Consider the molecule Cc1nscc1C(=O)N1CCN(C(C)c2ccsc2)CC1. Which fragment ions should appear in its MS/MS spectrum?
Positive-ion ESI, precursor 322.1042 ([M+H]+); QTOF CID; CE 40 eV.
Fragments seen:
big peaks (>30%): m/z 111.027 [C6H7S+]	126.001 [C5H4NOS+]
mid-size peaks (5-30%): m/z 77.039	113.022
small peaks (<5%): m/z 67.054 [C5H7+]	127.997
